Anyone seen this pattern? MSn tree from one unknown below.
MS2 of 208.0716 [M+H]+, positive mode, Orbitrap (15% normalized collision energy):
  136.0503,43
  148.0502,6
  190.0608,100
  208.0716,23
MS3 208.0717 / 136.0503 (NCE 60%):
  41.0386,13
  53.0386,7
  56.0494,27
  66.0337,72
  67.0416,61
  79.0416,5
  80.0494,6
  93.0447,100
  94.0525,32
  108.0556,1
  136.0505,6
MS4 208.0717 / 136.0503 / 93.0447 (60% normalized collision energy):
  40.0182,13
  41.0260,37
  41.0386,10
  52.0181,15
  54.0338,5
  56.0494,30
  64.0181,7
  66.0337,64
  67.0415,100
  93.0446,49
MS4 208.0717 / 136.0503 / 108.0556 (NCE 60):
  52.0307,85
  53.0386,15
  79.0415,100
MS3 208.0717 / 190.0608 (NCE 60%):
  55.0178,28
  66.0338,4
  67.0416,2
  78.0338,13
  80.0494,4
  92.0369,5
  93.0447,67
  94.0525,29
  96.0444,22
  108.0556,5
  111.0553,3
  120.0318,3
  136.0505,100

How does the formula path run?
C9H10N3O3+, minus C3H4O2 gives C6H6N3O+, minus CHNO gives C5H5N2+
C9H10N3O3+, minus C3H4O2 gives C6H6N3O+, minus CO gives C5H6N3+
C9H10N3O3+, minus H2O gives C9H8N3O2+
What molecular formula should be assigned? C9H9N3O3
What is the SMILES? n1(CCC(=O)O)nc2ccccn2c1=O
